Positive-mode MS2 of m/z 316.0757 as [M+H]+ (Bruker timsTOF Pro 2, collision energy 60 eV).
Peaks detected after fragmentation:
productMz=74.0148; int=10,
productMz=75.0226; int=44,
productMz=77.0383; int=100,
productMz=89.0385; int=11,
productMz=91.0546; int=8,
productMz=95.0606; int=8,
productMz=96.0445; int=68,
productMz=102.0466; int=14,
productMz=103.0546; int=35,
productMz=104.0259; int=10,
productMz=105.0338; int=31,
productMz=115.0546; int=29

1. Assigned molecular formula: C15H13N3O3S
2. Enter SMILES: C#CCNS(=O)(=O)c1cccc(C(=O)Nc2ccncc2)c1
